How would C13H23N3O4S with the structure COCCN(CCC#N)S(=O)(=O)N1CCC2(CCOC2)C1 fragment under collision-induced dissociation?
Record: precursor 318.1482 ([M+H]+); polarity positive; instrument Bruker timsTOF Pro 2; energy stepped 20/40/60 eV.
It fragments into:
[318.149:60] [C13H24N3O4S+]
[286.123:100] [C12H20N3O3S+]
[277.122:14] [C11H21N2O4S+]
[191.049:5] [C6H11N2O3S+]
[152.038:5] [C4H10NO3S+]
[126.092:66] [C7H12NO+]
[124.077:11] [C7H10NO+]
[97.077:58] [C5H9N2+]
[97.065:75] [C6H9O+]
[96.081:9] [C6H10N+]
[88.076:65] [C4H10NO+]
[86.061:8] [C4H8NO+]
[82.066:6] [C5H8N+]
[79.055:6] [C6H7+]
[77.040:4] [C6H5+]
[69.070:10] [C5H9+]
CCS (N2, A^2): 166.8
